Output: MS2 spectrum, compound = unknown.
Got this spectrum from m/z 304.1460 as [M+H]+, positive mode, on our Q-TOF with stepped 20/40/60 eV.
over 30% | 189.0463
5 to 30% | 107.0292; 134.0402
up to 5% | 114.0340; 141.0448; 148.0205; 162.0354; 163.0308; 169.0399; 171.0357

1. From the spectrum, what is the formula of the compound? C16H18FN3O2
2. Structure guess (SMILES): O=C(NCCC1CCOC1)c1c(F)cccc1-n1cccn1
